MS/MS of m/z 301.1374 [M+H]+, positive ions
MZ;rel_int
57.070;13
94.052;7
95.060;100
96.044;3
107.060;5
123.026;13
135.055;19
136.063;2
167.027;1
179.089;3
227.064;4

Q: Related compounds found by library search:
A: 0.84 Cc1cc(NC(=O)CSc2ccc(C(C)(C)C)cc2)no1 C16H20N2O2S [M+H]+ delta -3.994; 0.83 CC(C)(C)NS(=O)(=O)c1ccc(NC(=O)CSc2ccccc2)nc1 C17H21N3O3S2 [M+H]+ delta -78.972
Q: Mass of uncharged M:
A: 300.1296
Q: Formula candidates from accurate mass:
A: C17H20N2OS (+1.6 ppm), C9H24N4O3S2 (+3.8 ppm), C14H18F6 (-3.8 ppm), C15H25O2PS (-3.9 ppm); 18 CHNOPSFCl formulas within 5 ppm
Q: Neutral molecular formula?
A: C17H20N2OS
Q: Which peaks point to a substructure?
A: 57.070 = butyl cation
Q: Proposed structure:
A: CC(C)(C)c1ccc(SCC(=O)Nc2ccccn2)cc1
Q: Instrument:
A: Orbitrap ID-X
Q: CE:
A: NCE 45%
